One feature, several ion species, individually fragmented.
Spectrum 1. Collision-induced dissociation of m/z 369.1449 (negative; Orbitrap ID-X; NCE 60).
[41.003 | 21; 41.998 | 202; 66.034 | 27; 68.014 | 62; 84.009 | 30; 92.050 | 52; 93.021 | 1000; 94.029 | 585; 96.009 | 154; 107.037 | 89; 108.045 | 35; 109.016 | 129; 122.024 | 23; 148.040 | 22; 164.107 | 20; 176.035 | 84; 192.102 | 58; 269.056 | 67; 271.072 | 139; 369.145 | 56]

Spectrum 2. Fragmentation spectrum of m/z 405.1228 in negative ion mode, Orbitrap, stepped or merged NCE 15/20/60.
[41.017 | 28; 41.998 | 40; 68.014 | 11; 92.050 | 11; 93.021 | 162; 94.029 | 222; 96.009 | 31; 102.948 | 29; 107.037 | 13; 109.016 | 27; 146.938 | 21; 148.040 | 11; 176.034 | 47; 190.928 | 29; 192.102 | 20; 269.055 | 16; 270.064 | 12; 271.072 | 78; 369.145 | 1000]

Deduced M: 370.1522 from 369.1449 as [M-H]-, 370.1534 from 405.1228 as [M+Cl]-.
FORMULA	C20H22N2O5
FRAGMENTS	from the [M+Cl]- precursor, 369.145 C20H21N2O5-; 271.072 C14H11N2O4-; 176.034 C9H6NO3-; 94.029 C5H4NO-; 41.998 CNO-
SMILES	COC(=O)c1ccc(NC(=O)c2ccnc(OCC3CCOCC3)c2)cc1
